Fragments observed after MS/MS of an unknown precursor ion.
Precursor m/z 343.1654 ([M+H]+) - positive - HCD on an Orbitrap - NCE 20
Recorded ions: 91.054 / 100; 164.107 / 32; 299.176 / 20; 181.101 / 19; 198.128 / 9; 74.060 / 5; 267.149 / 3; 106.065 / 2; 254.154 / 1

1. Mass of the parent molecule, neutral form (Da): 342.1580
2. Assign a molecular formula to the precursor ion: C19H23N2O4+
3. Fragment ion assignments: 299.176 C18H23N2O2+; 164.107 C10H14NO+; 91.054 C7H7+; 74.060 C3H8NO+
4. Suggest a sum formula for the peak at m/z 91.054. C7H7+
5. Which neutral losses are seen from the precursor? CO2 (carbon dioxide) to 299.176
6. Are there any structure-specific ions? 91.054 = benzyl/tropylium
7. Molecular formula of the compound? C19H22N2O4
8. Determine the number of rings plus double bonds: 10
9. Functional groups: amide, methoxy, carbamate, benzene ring
10. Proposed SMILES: COCC(NC(=O)OCc1ccccc1)C(=O)NCc1ccccc1
